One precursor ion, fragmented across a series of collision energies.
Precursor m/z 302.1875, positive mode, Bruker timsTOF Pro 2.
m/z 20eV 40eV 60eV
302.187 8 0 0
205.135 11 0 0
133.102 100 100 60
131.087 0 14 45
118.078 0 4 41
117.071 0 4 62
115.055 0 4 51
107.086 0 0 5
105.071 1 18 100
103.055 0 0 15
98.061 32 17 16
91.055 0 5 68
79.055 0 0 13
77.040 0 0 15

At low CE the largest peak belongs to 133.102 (C10H13+); by high CE, 105.071 (C8H9+) is largest.
adduct	[M+H]+
fragments	205.135 C12H17N2O+; 133.102 C10H13+; 131.087 C10H11+; 118.078 C9H10+; 117.071 C9H9+; 115.055 C9H7+; 105.071 C8H9+; 103.055 C8H7+
formula	C17H23N3O2
smiles	Cc1cc(C)cc(C(C)NC(=O)NCc2c(C)noc2C)c1
